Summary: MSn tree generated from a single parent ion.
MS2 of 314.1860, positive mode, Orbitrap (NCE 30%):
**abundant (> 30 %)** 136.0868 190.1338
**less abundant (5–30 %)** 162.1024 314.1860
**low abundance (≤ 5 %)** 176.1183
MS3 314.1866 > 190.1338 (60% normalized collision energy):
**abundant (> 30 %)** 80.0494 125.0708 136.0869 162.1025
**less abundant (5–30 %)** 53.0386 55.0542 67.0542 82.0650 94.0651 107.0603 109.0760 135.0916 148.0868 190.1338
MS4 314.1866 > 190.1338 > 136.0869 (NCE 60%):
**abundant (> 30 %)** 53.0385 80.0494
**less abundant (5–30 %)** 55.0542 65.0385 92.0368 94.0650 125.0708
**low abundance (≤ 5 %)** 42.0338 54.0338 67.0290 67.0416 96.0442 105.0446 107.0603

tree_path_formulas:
C18H24N3O2+ -(C7H8O2)-> C11H16N3+ -(C4H6)-> C7H10N3+
ADDUCT	[M+H]+
FORMULA	C18H23N3O2
SMILES	COc1ccc(OC2CCN(c3ncc(C)c(C)n3)CC2)cc1
NAME	2-[4-(4-methoxyphenoxy)piperidin-1-yl]-4,5-dimethylpyrimidine
